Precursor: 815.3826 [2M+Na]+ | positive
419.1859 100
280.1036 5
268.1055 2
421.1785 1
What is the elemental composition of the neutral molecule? C22H25FN4O2
Which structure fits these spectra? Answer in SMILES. Cc1c(NC(=O)CCN(C)Cc2ccc(F)cc2)c(=O)n(-c2ccccc2)n1C
Which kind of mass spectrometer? Bruker timsTOF Pro 2
Collision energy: stepped 20/40/60 eV
Collision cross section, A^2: 274.1
